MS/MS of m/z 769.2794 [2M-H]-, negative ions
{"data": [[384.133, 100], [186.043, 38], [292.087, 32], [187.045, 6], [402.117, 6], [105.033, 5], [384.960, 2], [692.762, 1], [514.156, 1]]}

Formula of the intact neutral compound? C23H19N3O3
Output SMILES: O=C(NCc1ccc(OCc2cccnc2)cc1)c1c[nH]c(=O)c2ccccc12
What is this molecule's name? 1-oxo-N-({4-[(pyridin-3-yl)methoxy]phenyl}methyl)-1,2-dihydroisoquinoline-4-carboxamide
Instrument: Bruker timsTOF Pro 2
Which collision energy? 60 eV
CCS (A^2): 275.9
